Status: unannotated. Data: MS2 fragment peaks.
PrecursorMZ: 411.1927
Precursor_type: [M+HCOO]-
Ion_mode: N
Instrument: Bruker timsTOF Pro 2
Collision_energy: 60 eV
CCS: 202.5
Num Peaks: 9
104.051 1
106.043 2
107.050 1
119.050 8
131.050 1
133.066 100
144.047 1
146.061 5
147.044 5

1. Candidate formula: C22H26N2O3
2. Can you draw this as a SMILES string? CCC(C)NC(=O)c1cccc(CNC(=O)C2COc3ccccc3C2)c1
